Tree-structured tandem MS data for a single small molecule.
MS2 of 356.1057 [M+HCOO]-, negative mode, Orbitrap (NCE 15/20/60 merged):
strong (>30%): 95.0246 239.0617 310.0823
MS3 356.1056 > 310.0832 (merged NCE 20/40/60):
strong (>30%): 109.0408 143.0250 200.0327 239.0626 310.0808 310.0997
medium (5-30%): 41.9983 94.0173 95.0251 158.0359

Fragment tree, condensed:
C18H15FN3O4- -(C2H3F)-> C16H12N3O4-
{"formula": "C17H14FN3O2", "smiles": "c1cc(F)ccc1C(=O)Nc1ccc(-c2nnc(CC)o2)cc1"}
